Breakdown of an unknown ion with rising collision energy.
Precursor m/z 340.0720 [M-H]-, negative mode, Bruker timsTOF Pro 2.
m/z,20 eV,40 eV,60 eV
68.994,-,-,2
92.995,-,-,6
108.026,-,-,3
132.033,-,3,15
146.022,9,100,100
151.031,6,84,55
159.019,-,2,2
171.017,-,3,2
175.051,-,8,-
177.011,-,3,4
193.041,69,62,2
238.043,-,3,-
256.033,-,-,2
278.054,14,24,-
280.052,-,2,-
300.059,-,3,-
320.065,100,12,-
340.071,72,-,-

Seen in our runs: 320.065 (C15H9F3N3O2-) tops the low-energy scan, 146.022 (C6H3F3N-) tops the high-energy scan.
FRAGMENTS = 320.065 C15H9F3N3O2-; 278.054 C13H7F3N3O-; 193.041 C9H6FN2O2-; 151.031 C7H4FN2O-; 146.022 C6H3F3N-; 132.033 C7H4N2O-
FORMULA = C15H11F4N3O2
SMILES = CC(=O)Nc1ccc(F)c(NC(=O)c2cccnc2C(F)(F)F)c1
